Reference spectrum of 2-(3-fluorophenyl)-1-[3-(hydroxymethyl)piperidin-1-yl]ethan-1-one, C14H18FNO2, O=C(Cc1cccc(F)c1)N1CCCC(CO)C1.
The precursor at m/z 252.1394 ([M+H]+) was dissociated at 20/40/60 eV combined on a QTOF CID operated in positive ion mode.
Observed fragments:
Strong (> 30 %): m/z 109.0452 [C7H6F+]; 116.1074 [C6H14NO+]; 252.1399 [C14H19FNO2+]
Medium (5–30 %): m/z 83.0297; 98.0969 [C6H12N+]; 234.1291 [C14H17FNO+]
Weak (≤ 5 %): m/z 81.0704 [C6H9+]
